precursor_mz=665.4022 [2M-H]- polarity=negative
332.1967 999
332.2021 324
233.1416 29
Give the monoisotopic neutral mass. 333.2052
What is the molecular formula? C18H27N3O3
Determine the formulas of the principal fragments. 332.1967 C18H26N3O3-
What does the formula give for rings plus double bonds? 7
Instrument: Bruker timsTOF Pro 2
Which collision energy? 20 eV
Collision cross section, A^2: 252.0
